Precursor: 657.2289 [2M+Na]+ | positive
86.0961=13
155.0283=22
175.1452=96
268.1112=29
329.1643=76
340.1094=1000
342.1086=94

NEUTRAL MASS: 317.1198
FORMULA: C16H19N3O2S
PRECURSOR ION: C32H38N6NaO4S2+
SMILES: O=C(Nc1csnc1-c1ccccc1)N1CCC(CO)CC1
INSTRUMENT: Bruker timsTOF Pro 2
COLLISION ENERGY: 20/40/60 eV combined
CCS: 245.7
